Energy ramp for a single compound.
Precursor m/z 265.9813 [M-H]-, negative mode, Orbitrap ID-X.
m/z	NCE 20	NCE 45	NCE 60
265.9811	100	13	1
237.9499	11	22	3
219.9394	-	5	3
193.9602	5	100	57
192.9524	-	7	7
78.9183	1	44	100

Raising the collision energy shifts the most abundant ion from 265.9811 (C11H9BrNO2-) to 78.9183 (Br-).
Question: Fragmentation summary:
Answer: 237.9499 C9H5BrNO2-, 193.9602 C8H5BrN-, 78.9183 Br-
Question: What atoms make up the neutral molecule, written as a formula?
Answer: C11H10BrNO2
Question: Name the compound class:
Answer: Organoheterocyclic compounds > Indoles and derivatives
Question: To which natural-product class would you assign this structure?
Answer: Alkaloids; Tryptophan alkaloids
Question: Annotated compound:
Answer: ethyl 6-bromo-1H-indole-3-carboxylate
Question: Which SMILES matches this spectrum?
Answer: CCOC(=O)c1c[nH]c2cc(Br)ccc12
